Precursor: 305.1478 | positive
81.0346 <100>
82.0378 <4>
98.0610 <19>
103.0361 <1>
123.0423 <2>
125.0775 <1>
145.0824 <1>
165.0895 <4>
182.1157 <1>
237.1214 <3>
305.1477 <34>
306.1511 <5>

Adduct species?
[M+H]+
What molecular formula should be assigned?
C14H19F3N2O2
Report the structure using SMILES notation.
O=C(NCc1ccco1)NC1CCCCC1CC(F)(F)F
MS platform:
Bruker timsTOF Pro 2
Collision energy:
stepped 20/40/60 eV
CCS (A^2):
163.8
